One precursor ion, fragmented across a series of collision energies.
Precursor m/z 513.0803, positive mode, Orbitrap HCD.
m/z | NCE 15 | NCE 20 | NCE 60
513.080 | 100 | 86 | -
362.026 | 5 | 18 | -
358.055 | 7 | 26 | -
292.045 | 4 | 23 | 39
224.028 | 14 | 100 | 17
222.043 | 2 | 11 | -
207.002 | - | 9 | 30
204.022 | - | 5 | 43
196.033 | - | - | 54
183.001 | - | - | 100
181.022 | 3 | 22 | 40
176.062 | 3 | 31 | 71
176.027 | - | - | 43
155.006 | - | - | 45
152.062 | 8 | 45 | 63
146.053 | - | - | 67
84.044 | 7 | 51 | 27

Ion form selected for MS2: [M+H]+
Provide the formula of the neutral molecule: C24H16Cl2F2N6O
Molecular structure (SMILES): CC1=C(C(=O)Nc2cc3cn[nH]c3cc2F)C(c2ccc(Cl)cc2F)N=C(c2ccnc(Cl)c2)N1
